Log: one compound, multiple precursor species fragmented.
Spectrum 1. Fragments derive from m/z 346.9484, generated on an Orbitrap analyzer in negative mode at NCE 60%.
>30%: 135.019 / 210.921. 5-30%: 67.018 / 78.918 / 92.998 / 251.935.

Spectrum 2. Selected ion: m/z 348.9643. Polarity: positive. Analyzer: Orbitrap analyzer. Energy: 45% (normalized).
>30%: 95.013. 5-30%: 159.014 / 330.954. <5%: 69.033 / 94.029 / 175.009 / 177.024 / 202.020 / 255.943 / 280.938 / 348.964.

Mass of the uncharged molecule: 347.9557 from 346.9484 as [M-H]-; 347.9570 from 348.9643 as [M+H]+.
1. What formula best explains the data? C14H9BrN2O2S
2. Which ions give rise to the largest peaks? from the [M+H]+ precursor, 330.954 C14H8BrN2OS+, 280.938 C10H6BrN2OS+, 159.014 C9H5NS+, 95.013 C5H3O2+
3. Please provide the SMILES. O=C(Nc1nc(-c2ccc(Br)cc2)cs1)c1ccco1
4. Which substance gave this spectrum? N-[4-(4-bromophenyl)-1,3-thiazol-2-yl]-2-furamide
